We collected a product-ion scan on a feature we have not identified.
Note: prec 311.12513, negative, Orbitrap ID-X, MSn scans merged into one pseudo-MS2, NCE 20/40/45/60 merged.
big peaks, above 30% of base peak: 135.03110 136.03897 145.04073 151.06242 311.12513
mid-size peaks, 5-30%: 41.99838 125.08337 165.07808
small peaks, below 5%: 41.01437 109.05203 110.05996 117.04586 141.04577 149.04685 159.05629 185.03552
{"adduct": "[M-H]-", "neutral_mass": "312.1335", "fragments": "165.07808 C7H9N4O-, 151.06242 C6H7N4O-, 145.04073 C8H5N2O-, 136.03897 C5H4N4O-, 135.03110 C5H3N4O-, 125.08337 C5H9N4-, 109.05203 C4H5N4-, 41.99838 CNO-", "formula": "C15H16N6O2", "rdbe": "11", "smiles": "CC(C)c1nc(NC(=O)Cn2cnc3ccccc3c2=O)n[nH]1", "name": "N-(5-isopropyl-1H-1,2,4-triazol-3-yl)-2-(4-oxo-3(4H)-quinazolinyl)acetamide"}
